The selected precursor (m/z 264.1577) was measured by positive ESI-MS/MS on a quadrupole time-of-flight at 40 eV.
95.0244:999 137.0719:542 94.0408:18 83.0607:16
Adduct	[M+H]+
Formula	C11H17N7O
Fragments	137.0719 C7H9N2O+; 95.0244 C4H3N2O+
Smiles	CC(C)n1ccc(C(=O)NC(C)(C)c2nnn[nH]2)n1
